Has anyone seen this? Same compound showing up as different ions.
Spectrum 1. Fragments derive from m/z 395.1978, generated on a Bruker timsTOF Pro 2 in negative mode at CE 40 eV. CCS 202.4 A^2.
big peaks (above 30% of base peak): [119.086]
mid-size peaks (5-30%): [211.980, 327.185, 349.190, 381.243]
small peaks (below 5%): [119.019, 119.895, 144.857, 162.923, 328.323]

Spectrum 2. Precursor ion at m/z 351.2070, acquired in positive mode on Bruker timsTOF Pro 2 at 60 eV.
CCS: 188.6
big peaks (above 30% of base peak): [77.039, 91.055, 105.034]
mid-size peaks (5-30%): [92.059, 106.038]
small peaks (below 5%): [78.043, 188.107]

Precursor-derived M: 350.1996 from 395.1978 as [M+HCOO]-; 350.1997 from 351.2070 as [M+H]+.
Question: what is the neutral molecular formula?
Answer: C22H26N2O2
Question: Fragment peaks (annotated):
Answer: from the [M+H]+ precursor, 105.034 C7H5O+; 91.055 C7H7+; 77.039 C6H5+
Question: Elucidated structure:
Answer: CCC(C(=O)NC1CCN(C(=O)c2ccccc2)CC1)c1ccccc1
Question: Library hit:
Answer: N-(1-benzoylpiperidin-4-yl)-2-phenylbutanamide
